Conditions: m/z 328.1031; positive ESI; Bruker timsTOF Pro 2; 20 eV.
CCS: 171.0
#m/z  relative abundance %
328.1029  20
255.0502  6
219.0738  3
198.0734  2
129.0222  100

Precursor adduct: [M+H]+. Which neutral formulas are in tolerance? C10H22ClN5OS2 (+1.2 ppm), C15H16ClF2N3O (+2.5 ppm), C12H22FNO4S2 (-4.9 ppm), C18H15ClFN3 (+6.0 ppm); 60 CHNOPSFCl formulas within 10 ppm. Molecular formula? C15H16ClF2N3O. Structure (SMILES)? Cn1ncc(Cl)c1CN1CCOC(c2ccc(F)cc2F)C1.
